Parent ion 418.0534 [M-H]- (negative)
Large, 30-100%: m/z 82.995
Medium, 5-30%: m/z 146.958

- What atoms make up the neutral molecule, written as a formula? C18H17N3O5S2
- Precursor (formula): C18H16N3O5S2-
- Annotate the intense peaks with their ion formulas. 146.958 C4H3O2S2-; 82.995 C4H3S-
- SMILES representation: O=C(CCNC(=O)c1ccoc1)Nc1ccccc1NS(=O)(=O)c1cccs1
- Instrument: Bruker timsTOF Pro 2
- CE: 60 eV
- CCS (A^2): 189.6
